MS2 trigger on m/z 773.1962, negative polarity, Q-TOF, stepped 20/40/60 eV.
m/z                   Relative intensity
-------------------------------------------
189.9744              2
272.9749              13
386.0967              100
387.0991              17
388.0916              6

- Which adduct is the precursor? [2M-H]-
- exact_mass_neutral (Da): 387.1020
- Formula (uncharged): C16H22ClN3O4S
